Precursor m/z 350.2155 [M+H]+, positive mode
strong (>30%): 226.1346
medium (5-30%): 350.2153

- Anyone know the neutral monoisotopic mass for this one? 349.2078
- Possible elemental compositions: C13H31N7S2 (0.0 ppm), C18H25F2N5 (+1.2 ppm), C15H32ClN5S (+4.4 ppm), C11H28N9O2P (-6.1 ppm), C20H28FNO3 (+8.3 ppm); 22 CHNOPSFCl formulas within 10 ppm
- Formula: C18H25F2N5
- Which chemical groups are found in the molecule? primary amine; secondary amine; pyridine; pyrazole
- Structure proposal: NCCC(NCc1cn(C2CCCC2)nc1-c1ccccn1)C(F)F
- Which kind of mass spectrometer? Bruker timsTOF Pro 2
- Which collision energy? 20 eV
- Collision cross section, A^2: 187.8
